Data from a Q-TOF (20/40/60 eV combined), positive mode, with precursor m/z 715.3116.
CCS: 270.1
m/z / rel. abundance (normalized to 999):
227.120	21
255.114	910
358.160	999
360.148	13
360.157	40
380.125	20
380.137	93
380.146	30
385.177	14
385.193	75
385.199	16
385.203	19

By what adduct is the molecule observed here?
[2M+H]+
Uncharged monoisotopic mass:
357.1511
Identify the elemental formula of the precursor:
C38H47N6O4S2+
Which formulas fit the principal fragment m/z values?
255.114 C15H15N2O2+
The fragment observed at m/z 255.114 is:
C15H15N2O2+
Which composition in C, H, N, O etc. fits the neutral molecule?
C19H23N3O2S
What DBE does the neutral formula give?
10
Which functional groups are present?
amide; nitrile; thioether; benzene ring
Translate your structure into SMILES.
c1cc(NC(=O)C2(C#N)CCCC2)c(C)c(C(=O)N2CCSCC2)c1
